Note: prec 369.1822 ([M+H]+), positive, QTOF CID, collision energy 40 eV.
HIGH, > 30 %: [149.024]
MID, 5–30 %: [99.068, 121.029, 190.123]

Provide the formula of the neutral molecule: C21H24N2O4
Functional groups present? carboxylic acid, amide, tertiary amine, benzene ring, morpholine
Inferred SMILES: CN(CC1OCCN(C)C1c1ccccc1)C(=O)c1cccc(C(=O)O)c1
